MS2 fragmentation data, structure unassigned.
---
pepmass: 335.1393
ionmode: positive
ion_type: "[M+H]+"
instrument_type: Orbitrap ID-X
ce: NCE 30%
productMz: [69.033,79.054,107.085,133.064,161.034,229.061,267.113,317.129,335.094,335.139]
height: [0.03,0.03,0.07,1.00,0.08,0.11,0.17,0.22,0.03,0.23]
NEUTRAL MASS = 334.1317
PRECURSOR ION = C20H19N2O3+
FORMULA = C20H18N2O3
RDBE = 13
SMILES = c1(C(=O)Nc2cccc(NC(=O)c3ccco3)c2)ccc(CC)cc1
